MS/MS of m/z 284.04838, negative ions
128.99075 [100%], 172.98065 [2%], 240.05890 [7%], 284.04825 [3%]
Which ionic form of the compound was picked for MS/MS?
[M-H]-
State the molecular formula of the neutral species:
C13H13ClFNO3
Structure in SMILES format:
O=C(O)C1CCCN(C(=O)c2cc(Cl)ccc2F)C1
MS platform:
Orbitrap ID-X
Energy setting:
NCE 30%
